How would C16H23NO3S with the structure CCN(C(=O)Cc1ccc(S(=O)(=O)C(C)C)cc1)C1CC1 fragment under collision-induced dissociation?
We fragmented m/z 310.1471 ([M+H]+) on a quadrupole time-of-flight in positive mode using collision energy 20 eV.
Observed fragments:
m_z: [86.097, 310.148, 107.050, 268.101, 197.064]
height: [100, 43, 8, 6, 5]
CCS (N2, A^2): 179.4
